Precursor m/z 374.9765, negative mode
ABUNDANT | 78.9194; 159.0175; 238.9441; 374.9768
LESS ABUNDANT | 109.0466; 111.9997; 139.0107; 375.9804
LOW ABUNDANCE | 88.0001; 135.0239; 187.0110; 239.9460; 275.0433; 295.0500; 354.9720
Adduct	[M-H]-
Formula	C14H9BrF4N2O
Precursor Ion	C14H8BrF4N2O-
Fragments	238.9441 C6H3BrF3N2-, 159.0175 C6H2F3N2-, 78.9194 Br-
Groups	amide, benzene ring, pyridine, trifluoromethyl, aryl fluoride, aryl bromide
Smiles	O=C(Cc1ccccc1F)Nc1ncc(C(F)(F)F)cc1Br
Instrument	Bruker timsTOF Pro 2
Collision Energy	stepped 20/40/60 eV
Ccs	168.4
